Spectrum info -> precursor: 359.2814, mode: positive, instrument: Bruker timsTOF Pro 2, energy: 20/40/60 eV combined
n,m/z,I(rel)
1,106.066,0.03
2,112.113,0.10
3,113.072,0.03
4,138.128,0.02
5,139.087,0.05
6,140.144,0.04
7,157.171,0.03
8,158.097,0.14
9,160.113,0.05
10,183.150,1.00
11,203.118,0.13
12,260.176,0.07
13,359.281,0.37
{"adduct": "[M+H]+", "formula": "C21H34N4O", "fragments": "260.176 C15H22N3O+; 203.118 C12H15N2O+; 183.150 C10H19N2O+; 160.113 C11H14N+; 158.097 C11H12N+; 140.144 C9H18N+; 139.087 C7H11N2O+; 112.113 C7H14N+", "smiles": "N1(CCCNC(=O)NCC2CCN(c3ccccc3)C2)CCC(C)CC1"}
